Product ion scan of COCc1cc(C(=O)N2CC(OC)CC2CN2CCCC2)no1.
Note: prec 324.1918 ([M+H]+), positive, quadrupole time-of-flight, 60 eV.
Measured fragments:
STRONG: 140.0346
MEDIUM: 80.0494, 82.0650, 84.0808, 98.0601, 108.0445, 108.0806, 120.0817
WEAK: 67.0543, 68.0495, 70.0653, 82.0288, 94.0654, 97.0648, 110.0965, 112.0391, 128.1075, 134.0965, 136.1126, 253.1183
CCS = 179.8
